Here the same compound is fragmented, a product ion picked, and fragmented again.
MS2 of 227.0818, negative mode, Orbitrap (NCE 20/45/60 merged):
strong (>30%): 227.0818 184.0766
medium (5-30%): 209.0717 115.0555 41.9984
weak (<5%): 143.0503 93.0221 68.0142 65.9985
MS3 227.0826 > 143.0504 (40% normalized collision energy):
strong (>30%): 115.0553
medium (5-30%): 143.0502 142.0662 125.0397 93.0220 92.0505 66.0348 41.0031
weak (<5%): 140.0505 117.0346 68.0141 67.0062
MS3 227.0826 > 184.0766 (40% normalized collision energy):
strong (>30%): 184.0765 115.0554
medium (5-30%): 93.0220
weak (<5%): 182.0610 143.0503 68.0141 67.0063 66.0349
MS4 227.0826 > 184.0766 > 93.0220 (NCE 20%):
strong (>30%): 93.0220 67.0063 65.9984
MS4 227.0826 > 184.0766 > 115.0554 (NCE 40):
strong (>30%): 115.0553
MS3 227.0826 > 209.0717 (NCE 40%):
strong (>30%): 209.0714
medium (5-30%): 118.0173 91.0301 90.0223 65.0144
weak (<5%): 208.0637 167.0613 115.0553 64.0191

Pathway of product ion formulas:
C13H11N2O2- -(CHNO)-> C12H10NO- -(C7H7)-> C5H3NO-
C13H11N2O2- -(H2O)-> C13H9N2O-
1. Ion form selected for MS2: [M-H]-
2. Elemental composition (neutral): C13H12N2O2
3. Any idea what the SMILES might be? NC(=O)c1c[nH]c(Cc2ccccc2)cc1=O
4. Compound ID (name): Aspernigrin A
5. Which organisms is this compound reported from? Aspergillus niger
